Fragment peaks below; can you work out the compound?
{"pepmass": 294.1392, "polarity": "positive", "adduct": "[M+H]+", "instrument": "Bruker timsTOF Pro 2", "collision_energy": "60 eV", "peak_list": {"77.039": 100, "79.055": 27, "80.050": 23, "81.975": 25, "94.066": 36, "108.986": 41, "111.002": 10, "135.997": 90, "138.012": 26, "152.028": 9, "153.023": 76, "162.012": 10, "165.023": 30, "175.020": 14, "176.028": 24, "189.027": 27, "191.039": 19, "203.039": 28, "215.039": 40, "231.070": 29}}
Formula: C13H19N5OS
Rdbe: 7
Smiles: CN(C)CC1(O)CCCN(c2ncnc3scnc23)C1
